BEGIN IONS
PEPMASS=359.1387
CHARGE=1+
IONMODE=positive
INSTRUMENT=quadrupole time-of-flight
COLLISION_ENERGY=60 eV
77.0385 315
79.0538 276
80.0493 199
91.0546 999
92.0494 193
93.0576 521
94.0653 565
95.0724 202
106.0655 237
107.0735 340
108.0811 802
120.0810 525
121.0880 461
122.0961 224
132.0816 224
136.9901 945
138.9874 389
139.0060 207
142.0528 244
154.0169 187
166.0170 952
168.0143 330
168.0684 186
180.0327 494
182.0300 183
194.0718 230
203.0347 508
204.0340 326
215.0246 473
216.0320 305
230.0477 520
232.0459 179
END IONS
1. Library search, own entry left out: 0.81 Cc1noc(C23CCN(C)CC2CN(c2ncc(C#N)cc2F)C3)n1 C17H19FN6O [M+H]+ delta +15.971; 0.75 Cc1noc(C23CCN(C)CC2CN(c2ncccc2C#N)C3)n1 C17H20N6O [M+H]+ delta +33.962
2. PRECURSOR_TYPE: [M+H]+
3. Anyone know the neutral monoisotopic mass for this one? 358.1309
4. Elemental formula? C17H19ClN6O
5. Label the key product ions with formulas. 166.0170 C7H5ClN3+; 136.9901 C6H2ClN2+; 91.0546 C7H7+
6. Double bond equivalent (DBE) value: 11
7. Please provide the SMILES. Cc1noc(C23CCN(C)CC2CN(c2ccc(Cl)c(C#N)n2)C3)n1
